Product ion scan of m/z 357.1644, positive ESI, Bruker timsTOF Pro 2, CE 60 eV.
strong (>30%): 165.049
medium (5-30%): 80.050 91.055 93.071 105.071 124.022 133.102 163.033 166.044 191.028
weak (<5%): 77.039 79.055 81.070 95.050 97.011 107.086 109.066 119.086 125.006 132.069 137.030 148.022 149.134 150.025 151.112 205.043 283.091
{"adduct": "[M+H]+", "candidate_formulas": "C15H19F3N6O (-0.3 ppm), C20H24N2O2S (+3.6 ppm), C16H30ClFO3S (-4.8 ppm), C10H26ClN8O2P (-9.4 ppm), C20H21FN2O3 (+9.8 ppm); 69 CHNOPSFCl formulas within 10 ppm", "formula": "C20H24N2O2S", "precursor_ion": "C20H25N2O2S+", "fragments": "191.028 C9H7N2OS+; 165.049 C8H9N2S+; 163.033 C8H7N2S+; 150.025 C7H6N2S+; 133.102 C10H13+; 105.071 C8H9+; 93.071 C7H9+; 91.055 C7H7+", "smiles": "Cc1nc2ccc(NC(=O)CC34CC5CC(CC(O)(C5)C3)C4)cc2s1"}
